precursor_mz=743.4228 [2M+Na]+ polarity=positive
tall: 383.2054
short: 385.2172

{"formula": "C19H28N4O3", "fragments": "383.2054 C19H28N4NaO3+", "instrument": "Bruker timsTOF Pro 2", "collision_energy": "20 eV", "ccs": "273.6"}
